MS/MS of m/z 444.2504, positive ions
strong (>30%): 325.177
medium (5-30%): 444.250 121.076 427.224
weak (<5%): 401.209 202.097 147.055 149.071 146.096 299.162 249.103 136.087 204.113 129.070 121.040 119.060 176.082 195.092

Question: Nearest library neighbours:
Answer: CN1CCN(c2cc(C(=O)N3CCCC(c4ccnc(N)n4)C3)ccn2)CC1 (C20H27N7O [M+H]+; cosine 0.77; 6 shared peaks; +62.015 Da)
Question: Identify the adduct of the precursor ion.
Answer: [M+H]+
Question: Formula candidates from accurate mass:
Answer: C25H29N7O (-0.5 ppm), C21H40ClF2NO2S (-1.2 ppm), C14H34FN9O4S (-1.6 ppm), C16H35ClFN7O4 (+1.8 ppm), C20H37F3NO4P (+4.3 ppm); 46 CHNOPSFCl formulas within 5 ppm
Question: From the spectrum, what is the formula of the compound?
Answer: C25H29N7O
Question: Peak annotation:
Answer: 427.224 C25H27N6O+; 401.209 C23H25N6O+; 325.177 C17H21N6O+; 202.097 C11H12N3O+; 147.055 C8H7N2O+; 121.076 C7H9N2+
Question: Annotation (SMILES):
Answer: N1(c2cc(C(=O)N3CCCN(c4ncccn4)CC3)ccn2)CCNC(c2ccccc2)C1
Question: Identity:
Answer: 1-[2-(3-PHENYLPIPERAZIN-1-YL)PYRIDINE-4-CARBONYL]-4-(PYRIMIDIN-2-YL)-1,4-DIAZEPANE
Question: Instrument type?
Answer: Orbitrap ID-X
Question: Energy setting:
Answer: 45% (normalized)
